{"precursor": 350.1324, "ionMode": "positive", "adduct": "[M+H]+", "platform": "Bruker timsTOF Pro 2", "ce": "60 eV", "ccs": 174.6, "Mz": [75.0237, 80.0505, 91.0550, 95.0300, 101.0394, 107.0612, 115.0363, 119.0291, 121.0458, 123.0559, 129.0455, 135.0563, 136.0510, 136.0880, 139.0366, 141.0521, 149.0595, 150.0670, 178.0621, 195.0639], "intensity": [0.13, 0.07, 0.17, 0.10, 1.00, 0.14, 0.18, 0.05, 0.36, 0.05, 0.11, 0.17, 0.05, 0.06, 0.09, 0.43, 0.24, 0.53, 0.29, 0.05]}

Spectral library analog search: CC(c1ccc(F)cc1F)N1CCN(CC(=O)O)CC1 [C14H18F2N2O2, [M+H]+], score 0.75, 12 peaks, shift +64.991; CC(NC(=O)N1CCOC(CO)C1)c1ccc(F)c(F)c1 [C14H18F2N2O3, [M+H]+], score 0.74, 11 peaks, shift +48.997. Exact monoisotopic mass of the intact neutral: 349.1238. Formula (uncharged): C17H17F2N3O3. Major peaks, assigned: 141.0521 C8H7F2+; 139.0366 C8H5F2+; 115.0363 C6H5F2+. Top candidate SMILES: COC(=O)N1CCc2nn(CCc3cccc(F)c3F)c(=O)cc2C1.
